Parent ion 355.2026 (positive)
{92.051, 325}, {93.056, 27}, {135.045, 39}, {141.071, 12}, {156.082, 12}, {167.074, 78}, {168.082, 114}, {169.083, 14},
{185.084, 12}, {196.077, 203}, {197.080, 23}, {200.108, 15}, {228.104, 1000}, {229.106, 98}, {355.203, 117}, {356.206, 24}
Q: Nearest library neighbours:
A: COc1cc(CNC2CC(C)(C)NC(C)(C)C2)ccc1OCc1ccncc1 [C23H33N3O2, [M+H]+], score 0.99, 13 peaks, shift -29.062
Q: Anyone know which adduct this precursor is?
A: [M+H]+
Q: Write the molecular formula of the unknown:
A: C21H26N2O3
Q: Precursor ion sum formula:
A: C21H27N2O3+
Q: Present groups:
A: methoxy, tertiary amine, benzene ring, pyridine
Q: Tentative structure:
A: COc1cc(CN2CC(C3CCOC3)C2)ccc1OCc1ccncc1
Q: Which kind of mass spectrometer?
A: Bruker timsTOF Pro 2
Q: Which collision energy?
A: 20/40/60 eV combined
Q: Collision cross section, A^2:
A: 185.4
